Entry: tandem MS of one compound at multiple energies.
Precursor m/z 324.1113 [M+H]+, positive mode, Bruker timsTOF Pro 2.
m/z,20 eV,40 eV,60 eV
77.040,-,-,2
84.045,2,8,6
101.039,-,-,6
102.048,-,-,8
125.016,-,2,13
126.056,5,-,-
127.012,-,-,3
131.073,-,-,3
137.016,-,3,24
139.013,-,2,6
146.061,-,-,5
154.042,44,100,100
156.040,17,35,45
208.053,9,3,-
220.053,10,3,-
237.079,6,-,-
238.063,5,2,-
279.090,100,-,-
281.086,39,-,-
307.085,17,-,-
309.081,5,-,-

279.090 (C14H16ClN2O2+) dominates at low energy and 154.042 (C8H9ClN+) at high energy.
- Main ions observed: 307.085 C15H16ClN2O3+; 279.090 C14H16ClN2O2+; 154.042 C8H9ClN+; 137.016 C8H6Cl+; 125.016 C7H6Cl+
- Neutral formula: C15H18ClN3O3
- SMILES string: CC(=O)N1CC(C(=O)NC(C)(C(N)=O)c2cccc(Cl)c2)C1
